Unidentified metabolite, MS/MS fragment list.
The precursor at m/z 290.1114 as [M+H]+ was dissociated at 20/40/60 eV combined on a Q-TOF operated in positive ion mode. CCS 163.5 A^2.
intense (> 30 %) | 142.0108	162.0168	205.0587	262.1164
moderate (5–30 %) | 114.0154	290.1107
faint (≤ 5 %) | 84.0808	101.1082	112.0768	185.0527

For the [M+H]+ case the neutral comes to 290.1114 - 1.0073 = 289.1041 Da.
Taking C12H14F3N3O2 from the 27 candidates at 10 ppm (+1.1 ppm error, RDBE 6).
Diagnostic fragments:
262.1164 C11H15F3N3O+, loss of carbon monoxide (CO)
205.0587 C8H8F3N2O+, loss of C4H7NO
162.0168 C6H3F3NO+, loss of C6H12N2O
114.0154 C5H2F2N+, loss of C7H13FN2O2
This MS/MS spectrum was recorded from CC1(C)C(=O)NCCN1C(=O)c1c[nH]c(C(F)(F)F)c1, which has the formula C12H14F3N3O2.
